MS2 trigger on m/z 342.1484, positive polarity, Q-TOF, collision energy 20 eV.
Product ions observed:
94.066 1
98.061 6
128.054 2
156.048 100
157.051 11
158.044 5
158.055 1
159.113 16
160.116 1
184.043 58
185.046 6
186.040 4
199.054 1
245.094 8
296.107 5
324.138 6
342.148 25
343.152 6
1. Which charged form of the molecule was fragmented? [M+H]+
2. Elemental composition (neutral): C15H23N3O4S
3. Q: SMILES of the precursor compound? CCOC(=O)N1CCN(C(=O)C2CSC3(C)CCC(=O)N23)CC1
